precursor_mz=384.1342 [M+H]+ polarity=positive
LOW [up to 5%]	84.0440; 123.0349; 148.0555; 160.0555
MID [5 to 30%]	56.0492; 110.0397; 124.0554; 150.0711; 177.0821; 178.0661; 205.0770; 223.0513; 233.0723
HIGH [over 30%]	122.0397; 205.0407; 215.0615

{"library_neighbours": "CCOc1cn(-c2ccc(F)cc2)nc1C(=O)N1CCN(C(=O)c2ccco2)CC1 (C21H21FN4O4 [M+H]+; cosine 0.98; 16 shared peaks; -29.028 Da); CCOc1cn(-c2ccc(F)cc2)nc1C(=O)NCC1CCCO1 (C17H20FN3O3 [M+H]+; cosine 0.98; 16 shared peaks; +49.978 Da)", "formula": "C20H18FN3O4", "precursor_ion": "C20H19FN3O4+", "smiles": "CCOc1cn(-c2ccc(F)cc2)nc1C(=O)Nc1ccc2c(c1)OCCO2", "instrument": "Orbitrap ID-X", "collision_energy": "60% (normalized)"}
